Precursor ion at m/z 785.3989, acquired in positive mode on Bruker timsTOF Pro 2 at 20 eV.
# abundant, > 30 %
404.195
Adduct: [2M+Na]+
Formula: C22H27N3O3
Fragments: 404.195 C22H27N3NaO3+
